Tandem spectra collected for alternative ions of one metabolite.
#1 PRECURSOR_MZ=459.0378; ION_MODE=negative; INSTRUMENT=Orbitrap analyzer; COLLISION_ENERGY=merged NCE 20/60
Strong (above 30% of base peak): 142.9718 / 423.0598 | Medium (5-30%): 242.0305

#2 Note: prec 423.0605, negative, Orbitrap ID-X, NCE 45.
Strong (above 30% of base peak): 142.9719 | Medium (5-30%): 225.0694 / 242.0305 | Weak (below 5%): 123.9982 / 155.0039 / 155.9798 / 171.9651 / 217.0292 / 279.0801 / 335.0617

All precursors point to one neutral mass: 424.0684 from 459.0378 as [M+Cl]-, 424.0678 from 423.0605 as [M-H]-.
What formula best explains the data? C19H21ClN2O3S2. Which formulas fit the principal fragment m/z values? from the [M+Cl]- precursor, 423.0598 C19H20ClN2O3S2-. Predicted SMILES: CC(Sc1ccc(Cl)cc1)C(=O)Nc1ccc(S(=O)(=O)N2CCCC2)cc1.
